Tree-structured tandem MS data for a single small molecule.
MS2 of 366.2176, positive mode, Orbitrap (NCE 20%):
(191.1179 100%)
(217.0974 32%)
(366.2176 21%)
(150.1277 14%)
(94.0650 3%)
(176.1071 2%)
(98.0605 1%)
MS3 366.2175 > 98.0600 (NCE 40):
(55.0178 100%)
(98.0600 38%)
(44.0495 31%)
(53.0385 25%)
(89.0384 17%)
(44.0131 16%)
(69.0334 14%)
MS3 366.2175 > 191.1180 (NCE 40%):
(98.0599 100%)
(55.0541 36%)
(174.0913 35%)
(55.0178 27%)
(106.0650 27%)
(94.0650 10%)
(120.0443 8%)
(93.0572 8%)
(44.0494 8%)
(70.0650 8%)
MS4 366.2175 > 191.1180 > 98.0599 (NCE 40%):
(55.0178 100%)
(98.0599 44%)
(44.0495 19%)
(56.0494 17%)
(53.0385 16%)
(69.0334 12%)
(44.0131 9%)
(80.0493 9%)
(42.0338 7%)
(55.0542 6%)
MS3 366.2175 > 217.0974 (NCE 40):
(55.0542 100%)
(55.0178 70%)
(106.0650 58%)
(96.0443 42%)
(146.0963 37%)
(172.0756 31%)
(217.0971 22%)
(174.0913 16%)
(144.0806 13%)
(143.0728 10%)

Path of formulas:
C22H28N3O2+ -(C17H20N2O)-> C5H8NO+
C22H28N3O2+ -(C11H13NO)-> C11H15N2O+ -(C6H7N)-> C5H8NO+
C22H28N3O2+ -(C10H15N)-> C12H13N2O2+
Ion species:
[M+H]+
What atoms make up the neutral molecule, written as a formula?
C22H27N3O2
Which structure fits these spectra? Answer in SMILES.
c1ccc(N2CC(CNC(=O)Nc3ccc(C(C)(C)C)cc3)CC2=O)cc1
